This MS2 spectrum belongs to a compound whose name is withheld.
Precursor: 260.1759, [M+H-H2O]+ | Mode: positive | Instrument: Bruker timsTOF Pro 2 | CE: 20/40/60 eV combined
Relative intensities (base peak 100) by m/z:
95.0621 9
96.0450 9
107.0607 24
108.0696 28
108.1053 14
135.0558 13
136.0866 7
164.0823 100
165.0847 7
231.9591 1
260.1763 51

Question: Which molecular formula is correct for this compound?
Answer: C15H23N3O2
Question: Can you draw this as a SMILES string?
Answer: C(C1CC(OC)CN1C(=O)c1ccc[nH]1)N1CCCC1
